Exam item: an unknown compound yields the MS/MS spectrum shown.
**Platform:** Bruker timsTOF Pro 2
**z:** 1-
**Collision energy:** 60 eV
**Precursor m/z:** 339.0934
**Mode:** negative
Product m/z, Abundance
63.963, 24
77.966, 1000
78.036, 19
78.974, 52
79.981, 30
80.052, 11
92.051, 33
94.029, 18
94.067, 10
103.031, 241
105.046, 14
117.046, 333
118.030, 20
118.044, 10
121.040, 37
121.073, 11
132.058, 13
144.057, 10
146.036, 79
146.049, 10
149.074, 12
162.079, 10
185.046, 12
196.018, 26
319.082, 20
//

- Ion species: [M-H]-
- Molecular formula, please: C14H17FN4O3S
- Which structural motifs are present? amide; sulfonamide; pyridine; piperidine; imidazole
- Propose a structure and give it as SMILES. CC1(F)CCN(C(=O)c2nc(S(N)(=O)=O)c3ccccn23)CC1
